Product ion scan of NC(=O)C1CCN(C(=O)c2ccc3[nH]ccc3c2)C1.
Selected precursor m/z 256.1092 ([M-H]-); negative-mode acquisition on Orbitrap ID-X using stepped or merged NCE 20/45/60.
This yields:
41.9982 (Intensität 0.13)
70.0295 (Intensität 0.17)
113.0720 (Intensität 0.11)
115.0425 (Intensität 0.05)
116.0505 (Intensität 0.14)
159.0565 (Intensität 0.06)
213.1039 (Intensität 0.06)
256.1094 (Intensität 1.00)
